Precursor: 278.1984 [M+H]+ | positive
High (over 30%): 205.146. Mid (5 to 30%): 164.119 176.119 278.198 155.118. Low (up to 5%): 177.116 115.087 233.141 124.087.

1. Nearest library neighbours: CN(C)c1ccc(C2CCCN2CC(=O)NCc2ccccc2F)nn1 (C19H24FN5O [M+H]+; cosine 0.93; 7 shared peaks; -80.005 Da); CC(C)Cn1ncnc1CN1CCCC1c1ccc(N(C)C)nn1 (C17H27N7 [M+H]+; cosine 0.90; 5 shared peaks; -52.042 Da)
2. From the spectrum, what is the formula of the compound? C14H23N5O
3. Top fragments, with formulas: 205.146 C11H17N4+, 176.119 C10H14N3+, 164.119 C9H14N3+, 155.118 C8H15N2O+, 115.087 C5H11N2O+
4. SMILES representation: CCNC(=O)CN1CCCC1c1ccc(N(C)C)nn1
5. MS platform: Bruker timsTOF Pro 2
6. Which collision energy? 20 eV
7. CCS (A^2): 167.3
